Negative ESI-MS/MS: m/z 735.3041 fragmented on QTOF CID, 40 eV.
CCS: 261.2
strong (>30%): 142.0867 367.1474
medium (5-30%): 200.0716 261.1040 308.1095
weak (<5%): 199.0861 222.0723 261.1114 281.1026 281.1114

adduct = [2M-H]-
formula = C18H22F2N2O4
smiles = CC(=O)NC(CC(=O)N(CC(C)C(=O)O)C1CC1)c1c(F)cccc1F
name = 3-[N-cyclopropyl-3-(2,6-difluorophenyl)-3-acetamidopropanamido]-2-methylpropanoic acid
